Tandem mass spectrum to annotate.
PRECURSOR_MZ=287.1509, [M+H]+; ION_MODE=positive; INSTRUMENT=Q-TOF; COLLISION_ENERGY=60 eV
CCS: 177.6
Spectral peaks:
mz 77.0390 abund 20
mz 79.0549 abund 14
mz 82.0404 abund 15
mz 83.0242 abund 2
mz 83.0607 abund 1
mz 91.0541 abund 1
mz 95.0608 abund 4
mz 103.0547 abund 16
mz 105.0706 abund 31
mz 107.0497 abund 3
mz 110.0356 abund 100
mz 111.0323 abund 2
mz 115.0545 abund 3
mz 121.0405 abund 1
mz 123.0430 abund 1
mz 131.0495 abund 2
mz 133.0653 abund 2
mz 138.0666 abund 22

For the [M+H]+ case the neutral comes to 287.1509 - 1.0073 = 286.1436 Da.
Only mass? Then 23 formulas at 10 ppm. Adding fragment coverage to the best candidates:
C8H18N10S -0.1 ppm, 98%
C15H18N4O2 +2.3 ppm, 100%
C10H19ClN8 +5.3 ppm, 99%
C8H15FN10O +7.7 ppm, 100%
Fragment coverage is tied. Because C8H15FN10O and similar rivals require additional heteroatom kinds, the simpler C15H18N4O2 is chosen (+2.3 ppm; RDBE 9).
Fragment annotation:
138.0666 C6H8N3O+, loss of C9H11NO
110.0356 C4H4N3O+, loss of C11H15NO
105.0706 C8H9+, loss of C7H10N4O2
103.0547 C8H7+, loss of C7H12N4O2
82.0404 C3H4N3+, loss of C12H15NO2
79.0549 C6H7+, loss of C9H12N4O2
77.0390 C6H5+, loss of C9H14N4O2; phenyl
Substructures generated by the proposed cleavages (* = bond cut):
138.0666 *C(=O)Nc1cnn(CC)c1
110.0356 *C(=O)Nc1cnn(*)c1
82.0404 *Nc1cnn(*)c1
79.0549 *c1ccccc1*
Solution: 1-(3,4-dihydro-2H-1-benzopyran-3-yl)-3-(1-ethyl-1H-pyrazol-4-yl)urea (C15H18N4O2), SMILES CCn1cc(NC(=O)NC2COc3ccccc3C2)cn1.
